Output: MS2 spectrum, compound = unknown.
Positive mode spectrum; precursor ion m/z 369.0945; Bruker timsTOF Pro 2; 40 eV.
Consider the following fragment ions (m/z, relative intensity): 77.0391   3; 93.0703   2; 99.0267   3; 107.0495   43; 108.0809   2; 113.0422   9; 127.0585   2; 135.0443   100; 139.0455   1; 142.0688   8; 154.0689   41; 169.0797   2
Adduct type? [M+H]+. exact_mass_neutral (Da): 368.0864. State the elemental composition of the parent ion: C16H21N2O4S2+. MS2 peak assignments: 154.0689 C8H12NS+; 135.0443 C8H7O2+; 107.0495 C7H7O+. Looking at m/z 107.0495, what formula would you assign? C7H7O+. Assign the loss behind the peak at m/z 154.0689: C8H9NO4S. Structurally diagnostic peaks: 77.0391 = phenyl. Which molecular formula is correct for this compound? C16H20N2O4S2. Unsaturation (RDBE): 8. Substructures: carboxylic acid, sulfonamide, benzene ring, thiazole. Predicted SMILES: CC(C)(C)c1csc(CNS(=O)(=O)Cc2ccc(C(=O)O)cc2)n1. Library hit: 4-({[(4-tert-butyl-1,3-thiazol-2-yl)methyl]sulfamoyl}methyl)benzoic acid.
